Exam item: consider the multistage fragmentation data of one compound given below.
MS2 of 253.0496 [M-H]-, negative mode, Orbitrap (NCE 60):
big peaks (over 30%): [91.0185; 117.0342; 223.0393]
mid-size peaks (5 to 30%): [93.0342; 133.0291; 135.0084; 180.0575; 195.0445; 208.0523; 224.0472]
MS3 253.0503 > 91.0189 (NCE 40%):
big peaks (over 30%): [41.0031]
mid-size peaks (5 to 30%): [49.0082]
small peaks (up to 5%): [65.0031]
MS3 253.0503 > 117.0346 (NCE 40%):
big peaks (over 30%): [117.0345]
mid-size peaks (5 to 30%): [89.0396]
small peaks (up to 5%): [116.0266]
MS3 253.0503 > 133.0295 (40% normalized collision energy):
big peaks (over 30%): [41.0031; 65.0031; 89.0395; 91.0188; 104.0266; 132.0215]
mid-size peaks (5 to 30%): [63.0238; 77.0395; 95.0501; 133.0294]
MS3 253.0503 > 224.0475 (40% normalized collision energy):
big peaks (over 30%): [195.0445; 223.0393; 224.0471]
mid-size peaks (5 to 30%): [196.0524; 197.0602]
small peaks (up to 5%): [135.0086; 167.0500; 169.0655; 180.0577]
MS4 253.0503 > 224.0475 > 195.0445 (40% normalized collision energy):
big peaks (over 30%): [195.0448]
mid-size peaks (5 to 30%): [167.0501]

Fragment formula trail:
C15H9O4- -(C9H6O3)-> C6H3O-
C15H9O4- -(C7H4O3)-> C8H5O-
C15H9O4- -(C7H4O2)-> C8H5O2-
C15H9O4- -(CHO)-> C14H8O3- -(CHO)-> C13H7O2-
So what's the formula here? C15H10O4
How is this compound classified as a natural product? Shikimates and Phenylpropanoids > Flavonoids
In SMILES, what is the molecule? O=C1C(=Cc2ccc(O)cc2)Oc2cc(O)ccc21
Library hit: Hispidol
Family-level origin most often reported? Fabaceae
